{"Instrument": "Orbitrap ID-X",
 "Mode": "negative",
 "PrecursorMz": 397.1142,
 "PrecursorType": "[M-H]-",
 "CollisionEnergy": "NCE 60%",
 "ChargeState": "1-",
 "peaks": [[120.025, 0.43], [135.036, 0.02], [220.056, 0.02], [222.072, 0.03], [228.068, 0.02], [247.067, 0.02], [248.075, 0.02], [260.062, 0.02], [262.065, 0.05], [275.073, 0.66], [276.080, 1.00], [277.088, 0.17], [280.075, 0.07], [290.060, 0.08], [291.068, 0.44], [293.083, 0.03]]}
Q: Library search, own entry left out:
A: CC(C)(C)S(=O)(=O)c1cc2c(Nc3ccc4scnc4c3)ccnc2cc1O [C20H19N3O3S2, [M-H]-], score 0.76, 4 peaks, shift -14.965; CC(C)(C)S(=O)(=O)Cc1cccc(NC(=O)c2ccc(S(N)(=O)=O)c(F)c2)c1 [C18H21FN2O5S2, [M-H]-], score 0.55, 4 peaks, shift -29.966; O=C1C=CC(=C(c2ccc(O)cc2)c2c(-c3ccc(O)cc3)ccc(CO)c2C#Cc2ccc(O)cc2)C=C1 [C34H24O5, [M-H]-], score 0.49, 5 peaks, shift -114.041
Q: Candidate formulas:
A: C20H19FN4O2S (+0.5 ppm), C15H20ClFN8S (+2.7 ppm), C23H18N4OS (+3.4 ppm); 88 CHNOPSFCl formulas within 5 ppm
Q: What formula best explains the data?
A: C20H19FN4O2S
Q: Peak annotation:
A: 277.088 C16H10FN4-, 275.073 C16H8FN4-, 120.025 C7H3FN-
Q: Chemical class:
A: Quinolines and derivatives / Aminoquinolines and derivatives
Q: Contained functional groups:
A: sulfone, benzene ring, pyridine, pyrazole, aryl fluoride
Q: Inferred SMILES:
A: n1ccc(Nc2n[nH]c3ccc(F)cc23)c2cc(S(=O)(=O)C(C)(C)C)ccc12
